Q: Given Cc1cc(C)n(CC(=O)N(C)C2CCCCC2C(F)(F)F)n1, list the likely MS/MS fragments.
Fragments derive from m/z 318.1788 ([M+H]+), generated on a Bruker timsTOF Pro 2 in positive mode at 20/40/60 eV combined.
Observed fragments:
Abundant (> 30 %): 109.077,318.180 [C15H23F3N3O+]. Less abundant (5–30 %): 168.114 [C8H14N3O+]. Low abundance (≤ 5 %): 68.050 [C4H6N+],79.055 [C6H7+],111.062.
